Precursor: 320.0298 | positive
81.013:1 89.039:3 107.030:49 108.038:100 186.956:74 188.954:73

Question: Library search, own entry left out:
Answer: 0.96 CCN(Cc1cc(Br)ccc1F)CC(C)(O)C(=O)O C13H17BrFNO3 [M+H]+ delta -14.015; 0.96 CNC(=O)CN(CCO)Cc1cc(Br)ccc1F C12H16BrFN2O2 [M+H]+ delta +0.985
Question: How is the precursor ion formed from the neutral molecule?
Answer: [M+H]+
Question: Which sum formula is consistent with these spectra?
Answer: C12H15BrFNO3
Question: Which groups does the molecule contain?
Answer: carboxylic acid, alcohol, tertiary amine, benzene ring, aryl fluoride, aryl bromide
Question: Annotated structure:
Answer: c1(Br)ccc(F)c(CN(C)CC(C)(O)C(=O)O)c1
Question: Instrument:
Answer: Bruker timsTOF Pro 2
Question: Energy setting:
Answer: 60 eV
Question: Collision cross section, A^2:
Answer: 159.7
